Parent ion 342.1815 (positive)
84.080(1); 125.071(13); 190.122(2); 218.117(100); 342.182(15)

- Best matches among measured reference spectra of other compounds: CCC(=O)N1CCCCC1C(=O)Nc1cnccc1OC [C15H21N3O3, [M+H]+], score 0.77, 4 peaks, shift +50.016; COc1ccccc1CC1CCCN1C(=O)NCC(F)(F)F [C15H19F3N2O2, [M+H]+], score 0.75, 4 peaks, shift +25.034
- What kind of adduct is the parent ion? [M+H]+
- Neutral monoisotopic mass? 341.1739
- Candidate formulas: C11H25ClFN7O2 (0.0 ppm), C19H23N3O3 (+0.8 ppm), C15H27F3NO2P (+3.1 ppm), C18H28ClNO3 (-4.5 ppm), C14H23F4N3O2 (+4.6 ppm); 21 CHNOPSFCl formulas within 5 ppm
- Best-fit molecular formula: C19H23N3O3
- Interpreted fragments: 218.117 C13H16NO2+, 125.071 C6H9N2O+
- What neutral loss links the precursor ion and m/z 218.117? C6H8N2O
- What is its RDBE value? 10
- Annotation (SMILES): Cc1cc(OC2CCCN(C(=O)COc3ccccc3)C2)nc(C)n1
- MS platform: Orbitrap ID-X
- CE: 15% (normalized)
